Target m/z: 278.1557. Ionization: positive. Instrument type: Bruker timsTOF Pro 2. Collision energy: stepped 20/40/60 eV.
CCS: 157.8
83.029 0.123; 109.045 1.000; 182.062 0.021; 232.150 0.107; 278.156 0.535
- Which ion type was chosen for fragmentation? [M+H]+
- Formula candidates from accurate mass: C9H20FN7S (-0.3 ppm), C16H20FNO2 (+2.2 ppm), C11H21ClFN5 (+5.3 ppm), C13H24FNO2S (-9.9 ppm); 12 CHNOPSFCl formulas within 10 ppm
- Best-fit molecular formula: C16H20FNO2
- Assign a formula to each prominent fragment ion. 232.150 C15H19FN+; 109.045 C7H6F+
- RDBE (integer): 7
- Proposed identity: 1-[(2-fluorophenyl)methyl]-octahydro-1H-indole-2-carboxylic acid
- Can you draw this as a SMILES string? O=C(O)C1CC2CCCCC2N1Cc1ccccc1F
